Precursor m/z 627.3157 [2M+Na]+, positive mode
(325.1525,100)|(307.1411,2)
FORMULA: C17H22N2O3
INSTRUMENT: Bruker timsTOF Pro 2
COLLISION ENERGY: 20/40/60 eV combined
CCS: 254.2
